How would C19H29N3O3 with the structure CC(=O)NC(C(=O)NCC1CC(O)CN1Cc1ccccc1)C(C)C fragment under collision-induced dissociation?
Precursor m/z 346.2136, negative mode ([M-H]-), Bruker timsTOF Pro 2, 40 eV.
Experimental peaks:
286.194	100
304.204	46
115.088	42
155.119	22
158.098	10
91.056	7
141.103	6
284.178	6
181.135	5
129.102	3
183.114	2
346.213	2
